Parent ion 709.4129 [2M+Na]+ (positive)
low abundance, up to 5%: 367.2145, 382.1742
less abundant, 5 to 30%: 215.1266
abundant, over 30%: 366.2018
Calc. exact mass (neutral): 343.2121
Composition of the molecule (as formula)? C17H25N7O
Please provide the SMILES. C(=O)(Nc1ccn(C(C)C)n1)NC1CCCN(c2ccc(C)nn2)C1
Instrument: Bruker timsTOF Pro 2
Energy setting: 40 eV
Collision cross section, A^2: 264.9
